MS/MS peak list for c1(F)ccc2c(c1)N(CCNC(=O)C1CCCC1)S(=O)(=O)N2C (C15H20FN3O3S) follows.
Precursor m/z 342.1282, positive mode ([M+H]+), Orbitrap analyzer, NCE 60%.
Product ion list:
strong (>30%): 69.0698 [C5H9+]
medium (5-30%): 138.0587 153.0822 [C8H10FN2+] 165.0823 [C9H10FN2+]
weak (<5%): 41.0387 [C3H5+] 124.0556 [C7H7FN+] 137.0509 [C7H6FN2+] 145.0760 [C9H9N2+]
